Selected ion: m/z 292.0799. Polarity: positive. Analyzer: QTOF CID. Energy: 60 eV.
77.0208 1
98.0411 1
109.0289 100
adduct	[M+H]+
formula	C12H12F3NO4
fragments	109.0289 C6H5O2+
smiles	N1(C(=O)c2ccc(C)o2)CCC(C(=O)O)(C(F)(F)F)C1
